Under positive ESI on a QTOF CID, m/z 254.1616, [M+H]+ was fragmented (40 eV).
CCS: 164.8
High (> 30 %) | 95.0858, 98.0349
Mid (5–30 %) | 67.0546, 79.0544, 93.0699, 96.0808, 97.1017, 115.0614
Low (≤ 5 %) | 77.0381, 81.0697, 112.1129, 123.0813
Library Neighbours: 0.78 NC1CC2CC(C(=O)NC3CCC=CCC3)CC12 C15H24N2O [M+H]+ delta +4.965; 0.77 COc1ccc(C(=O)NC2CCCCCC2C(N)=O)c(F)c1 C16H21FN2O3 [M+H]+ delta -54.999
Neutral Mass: 253.1539
Formula: C11H19N5O2
Precursor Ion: C11H20N5O2+
Fragments: 115.0614 C3H7N4O+, 98.0349 C3H4N3O+, 97.1017 C7H13+, 96.0808 C6H10N+, 95.0858 C7H11+, 93.0699 C7H9+, 79.0544 C6H7+, 67.0546 C5H7+
Groups: amide, primary amine
Smiles: CC1(N)CCCCC1C(=O)NCc1n[nH]c(=O)[nH]1
